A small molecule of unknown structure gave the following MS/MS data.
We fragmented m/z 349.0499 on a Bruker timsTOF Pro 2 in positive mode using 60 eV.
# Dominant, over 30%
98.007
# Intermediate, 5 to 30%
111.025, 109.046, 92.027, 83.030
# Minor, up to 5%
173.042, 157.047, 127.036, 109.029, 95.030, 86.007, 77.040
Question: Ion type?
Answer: [M+H]+
Question: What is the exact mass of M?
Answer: 348.0414
Question: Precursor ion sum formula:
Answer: C13H15F2N2O3S2+
Question: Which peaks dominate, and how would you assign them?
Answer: 83.030 C2H5F2O+
Question: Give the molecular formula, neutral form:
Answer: C13H14F2N2O3S2
Question: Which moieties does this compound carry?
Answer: sulfonamide; benzene ring; thiazole
Question: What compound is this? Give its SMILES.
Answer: c1(OCC(F)F)ccc(S(=O)(=O)N(C)Cc2nccs2)cc1
